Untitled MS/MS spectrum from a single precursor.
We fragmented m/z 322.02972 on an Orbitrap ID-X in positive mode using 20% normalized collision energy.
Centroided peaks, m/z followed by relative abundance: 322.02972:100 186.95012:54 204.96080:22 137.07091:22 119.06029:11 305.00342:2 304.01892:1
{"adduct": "[M+H]+", "formula": "C12H12BrN5O", "smiles": "CC(=NNC(=O)c1nn(C)cc1Br)c1ccncc1", "name": "4-bromo-1-methyl-N'-[1-(4-pyridinyl)ethylidene]-1H-pyrazole-3-carbohydrazide"}
